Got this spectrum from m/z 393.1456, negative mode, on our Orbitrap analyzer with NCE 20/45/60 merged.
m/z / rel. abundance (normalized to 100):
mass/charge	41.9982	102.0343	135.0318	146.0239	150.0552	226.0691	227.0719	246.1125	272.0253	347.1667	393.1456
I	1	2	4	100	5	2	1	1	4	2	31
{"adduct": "[M-H]-", "formula": "C22H22N2O5", "smiles": "C(CCC(=O)Nc1ccc(C(=O)OC)cc1)CCN1C(=O)c2ccccc2C1=O"}
